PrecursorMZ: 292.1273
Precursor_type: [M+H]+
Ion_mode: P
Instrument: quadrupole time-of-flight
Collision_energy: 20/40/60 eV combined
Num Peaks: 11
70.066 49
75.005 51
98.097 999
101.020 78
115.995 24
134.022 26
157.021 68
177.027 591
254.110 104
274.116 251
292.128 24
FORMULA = C12H16F3N3O2
FRAGMENTS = 274.116 C12H15F3N3O+; 254.110 C12H14F2N3O+; 177.027 C6H4F3N2O+; 157.021 C6H3F2N2O+; 98.097 C6H12N+; 70.066 C4H8N+
SMILES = C1(C)(O)CCCN(C(=O)c2c(C(F)(F)F)n[nH]c2C)C1
